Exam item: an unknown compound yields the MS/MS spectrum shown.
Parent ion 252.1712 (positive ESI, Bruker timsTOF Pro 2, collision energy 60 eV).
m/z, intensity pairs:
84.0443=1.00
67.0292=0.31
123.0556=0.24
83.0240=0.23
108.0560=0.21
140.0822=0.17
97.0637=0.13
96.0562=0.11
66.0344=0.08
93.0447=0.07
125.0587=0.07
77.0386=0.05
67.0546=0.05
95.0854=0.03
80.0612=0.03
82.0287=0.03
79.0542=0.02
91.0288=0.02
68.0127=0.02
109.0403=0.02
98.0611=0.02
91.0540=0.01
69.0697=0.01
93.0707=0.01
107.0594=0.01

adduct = [M+H]+
precursor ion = C13H22N3O2+
fragments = 140.0822 C6H10N3O+, 123.0556 C6H7N2O+, 108.0560 C5H6N3+
formula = C13H21N3O2
smiles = COc1cc(C)nc(NC(C)C2CCOCC2)n1
